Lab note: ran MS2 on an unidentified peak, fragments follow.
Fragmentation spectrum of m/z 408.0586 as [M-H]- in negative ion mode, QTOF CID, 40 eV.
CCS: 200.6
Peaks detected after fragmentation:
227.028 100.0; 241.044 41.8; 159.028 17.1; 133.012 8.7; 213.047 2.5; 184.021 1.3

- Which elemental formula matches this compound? C21H16ClN3O2S
- Proposed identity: N-(5-chloro-2-methylphenyl)-2-{4-oxo-5-phenyl-3H,4H-thieno[2,3-d]pyrimidin-3-yl}acetamide
- Top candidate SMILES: Cc1ccc(Cl)cc1NC(=O)Cn1cnc2scc(-c3ccccc3)c2c1=O
